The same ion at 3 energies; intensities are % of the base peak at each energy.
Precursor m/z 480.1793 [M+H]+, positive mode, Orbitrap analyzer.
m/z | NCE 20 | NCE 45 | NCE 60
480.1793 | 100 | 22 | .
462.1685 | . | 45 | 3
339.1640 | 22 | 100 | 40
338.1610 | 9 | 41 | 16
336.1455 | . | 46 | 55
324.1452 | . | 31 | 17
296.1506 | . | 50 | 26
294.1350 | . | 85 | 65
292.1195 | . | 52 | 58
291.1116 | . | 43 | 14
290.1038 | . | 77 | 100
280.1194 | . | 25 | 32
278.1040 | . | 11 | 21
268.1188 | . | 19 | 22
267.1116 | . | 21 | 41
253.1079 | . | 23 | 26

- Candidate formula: C25H26ClN5O3
- Molecular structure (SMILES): Cc1cc(N2CCOCC2)cc2[nH]c(-c3c(NCC(O)c4cccc(Cl)c4)cc[nH]c3=O)nc12
